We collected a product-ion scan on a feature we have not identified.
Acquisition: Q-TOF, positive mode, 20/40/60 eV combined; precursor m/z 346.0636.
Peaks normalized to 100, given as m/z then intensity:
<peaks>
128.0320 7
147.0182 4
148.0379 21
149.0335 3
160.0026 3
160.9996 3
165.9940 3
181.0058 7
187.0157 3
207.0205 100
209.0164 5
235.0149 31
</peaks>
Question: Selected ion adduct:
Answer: [M+H]+
Question: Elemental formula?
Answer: C14H11F4N3OS
Question: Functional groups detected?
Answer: amide; thioether; benzene ring; pyrimidine; trifluoromethyl; aryl fluoride
Question: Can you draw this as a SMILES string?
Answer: CC(Sc1nccc(C(F)(F)F)n1)C(=O)Nc1ccccc1F
